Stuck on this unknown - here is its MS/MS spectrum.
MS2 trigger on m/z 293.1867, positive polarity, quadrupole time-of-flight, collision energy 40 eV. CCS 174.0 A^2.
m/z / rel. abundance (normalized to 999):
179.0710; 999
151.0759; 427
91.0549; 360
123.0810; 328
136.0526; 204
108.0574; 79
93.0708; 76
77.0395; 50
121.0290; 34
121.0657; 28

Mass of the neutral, [M+H]+ basis: 293.1867 - 1.0073 = 292.1794 Da
Searched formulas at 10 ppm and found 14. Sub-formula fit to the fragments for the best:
C16H24N2O3 +2.5 ppm, 100%
C11H25ClN6O +5.4 ppm, 64%
C10H25N6O2P +6.0 ppm, 65%
C16H24N2O3 (+2.5 ppm, RDBE 6) gives the best fit to the product ions.
Interpreting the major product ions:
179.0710 C10H11O3+, loss of C6H14N2
151.0759 C9H11O2+, loss of C7H14N2O
136.0526 C8H8O2+, loss of C8H17N2O
123.0810 C8H11O+, loss of C8H14N2O2
108.0574 C7H8O+, loss of C9H17N2O2
93.0708 C7H9+, loss of C9H16N2O3
91.0549 C7H7+, loss of C9H18N2O3
Substructures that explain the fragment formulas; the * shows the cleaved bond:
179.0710 *C(=O)c1cc(OC)c(C)c(OC)c1
151.0759 *c1cc(OC)c(C)c(OC)c1
Best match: CNCC1CCN(C(=O)c2cc(OC)c(C)c(OC)c2)C1 [C16H24N2O3]
